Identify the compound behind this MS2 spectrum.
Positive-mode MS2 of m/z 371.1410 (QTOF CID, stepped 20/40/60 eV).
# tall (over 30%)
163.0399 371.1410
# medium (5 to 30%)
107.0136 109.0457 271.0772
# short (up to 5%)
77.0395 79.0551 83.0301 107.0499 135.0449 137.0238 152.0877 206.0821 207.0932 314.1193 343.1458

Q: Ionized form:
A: [M+H]+
Q: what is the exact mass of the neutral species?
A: 370.1329
Q: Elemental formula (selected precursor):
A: C20H20FN2O4+
Q: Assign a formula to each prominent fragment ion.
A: 314.1193 C18H17FNO3+; 109.0457 C7H6F+
Q: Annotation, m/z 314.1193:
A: C18H17FNO3+
Q: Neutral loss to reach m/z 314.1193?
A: C2H3NO
Q: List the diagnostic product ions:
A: 109.0457 = fluorobenzyl
Q: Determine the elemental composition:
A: C20H19FN2O4
Q: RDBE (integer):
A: 12
Q: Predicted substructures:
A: amide, lactam, benzene ring, piperazine, aryl fluoride
Q: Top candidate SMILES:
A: O=C1CN(C(=O)c2cccc3c2OCCO3)CCN1Cc1cccc(F)c1
